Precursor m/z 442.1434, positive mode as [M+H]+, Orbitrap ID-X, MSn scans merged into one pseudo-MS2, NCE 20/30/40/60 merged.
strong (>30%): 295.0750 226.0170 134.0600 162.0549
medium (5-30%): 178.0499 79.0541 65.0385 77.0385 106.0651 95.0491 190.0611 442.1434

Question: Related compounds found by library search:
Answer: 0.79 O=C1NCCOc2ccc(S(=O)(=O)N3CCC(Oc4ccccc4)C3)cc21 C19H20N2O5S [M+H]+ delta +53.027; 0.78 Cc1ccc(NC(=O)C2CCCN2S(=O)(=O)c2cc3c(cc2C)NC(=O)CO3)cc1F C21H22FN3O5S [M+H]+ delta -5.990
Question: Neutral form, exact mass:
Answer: 441.1358
Question: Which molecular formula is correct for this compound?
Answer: C22H23N3O5S
Question: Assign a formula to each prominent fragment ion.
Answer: 295.0750 C13H15N2O4S+, 226.0170 C9H8NO4S+, 134.0600 C8H8NO+
Question: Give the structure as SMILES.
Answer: Cc1cc2c(cc1S(=O)(=O)N1CCCC1C(=O)N1CCc3ccccc31)OCC(=O)N2
Question: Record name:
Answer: 7-{[2-(2,3-DIHYDRO-1H-INDOLE-1-CARBONYL)PYRROLIDIN-1-YL]SULFONYL}-6-METHYL-3,4-DIHYDRO-2H-1,4-BENZOXAZIN-3-ONE
